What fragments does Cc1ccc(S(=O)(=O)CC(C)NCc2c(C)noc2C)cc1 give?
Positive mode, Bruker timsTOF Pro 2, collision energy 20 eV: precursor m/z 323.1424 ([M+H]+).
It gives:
mass: [110.0607, 214.0901, 68.0503, 212.0743, 155.0165, 226.0902]
intensity: [1.00, 0.49, 0.05, 0.05, 0.04, 0.02]
ann: ["C6H8NO+", "C10H16NO2S+", "C4H6N+", "C10H14NO2S+", "C7H7O2S+", "C11H16NO2S+"]
